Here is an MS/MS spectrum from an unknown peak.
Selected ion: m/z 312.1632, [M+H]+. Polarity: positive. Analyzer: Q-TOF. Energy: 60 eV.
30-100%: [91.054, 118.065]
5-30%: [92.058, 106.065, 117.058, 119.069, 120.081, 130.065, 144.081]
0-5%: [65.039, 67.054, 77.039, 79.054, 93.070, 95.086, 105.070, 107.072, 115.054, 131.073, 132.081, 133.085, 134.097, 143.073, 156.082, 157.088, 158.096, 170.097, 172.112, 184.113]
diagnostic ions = 91.054 = benzyl/tropylium, 77.039 = phenyl
formula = C16H25NO3S
groups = sulfone; methoxy; aniline nitrogen; benzene ring
smiles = COC(CNc1ccccc1CS(C)(=O)=O)C1CCCC1
